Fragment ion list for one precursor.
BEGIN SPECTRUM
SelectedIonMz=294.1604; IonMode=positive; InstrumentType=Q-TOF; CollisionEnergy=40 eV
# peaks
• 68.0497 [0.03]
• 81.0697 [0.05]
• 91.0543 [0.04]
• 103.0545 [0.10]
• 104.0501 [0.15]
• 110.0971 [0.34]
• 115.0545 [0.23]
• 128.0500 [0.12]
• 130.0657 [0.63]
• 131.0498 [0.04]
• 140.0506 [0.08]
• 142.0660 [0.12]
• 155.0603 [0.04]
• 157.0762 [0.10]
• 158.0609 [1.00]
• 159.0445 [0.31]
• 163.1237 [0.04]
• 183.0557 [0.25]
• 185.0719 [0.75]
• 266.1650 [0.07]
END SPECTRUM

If [M+H]+ is correct, the neutral compound is 294.1604 - 1.0073 = 293.1531 Da.
For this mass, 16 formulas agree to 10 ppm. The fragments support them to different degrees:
C18H19N3O +1.1 ppm, 100%
C8H17F2N9O +2.4 ppm, 88%
C15H20FN3O2 -2.8 ppm, 74%
C16H24NO2P -4.6 ppm, 87%
Best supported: C18H19N3O, mass error +1.1 ppm, RDBE 11.
Fragment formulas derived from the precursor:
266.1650 C17H20N3+, loss of carbon monoxide (CO)
185.0719 C11H9N2O+, loss of C7H11N
183.0557 C11H7N2O+, loss of C7H13N
159.0445 C8H5N3O+, loss of C10H15
157.0762 C10H9N2+, loss of C8H11NO
140.0506 C10H6N+, loss of C8H14N2O
110.0971 C7H12N+, loss of C11H8N2O
104.0501 C7H6N+, loss of C11H14N2O
81.0697 C6H9+, loss of C12H11N3O
Compound: O=C(c1cncnc1-c1ccccc1)N1CCC(C2CC2)C1; Formula: C18H19N3O
